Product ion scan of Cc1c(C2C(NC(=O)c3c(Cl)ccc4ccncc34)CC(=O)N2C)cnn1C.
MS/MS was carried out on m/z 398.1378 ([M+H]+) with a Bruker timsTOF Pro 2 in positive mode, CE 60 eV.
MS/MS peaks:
S (30-100%): [190.006	162.011	127.042]
M (5-30%): [126.034	176.027]
W (0-5%): [97.076	302.117	141.057	133.077	303.122	96.044	109.076	288.102	135.092	273.115	135.000]
Ion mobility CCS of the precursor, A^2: 191.0
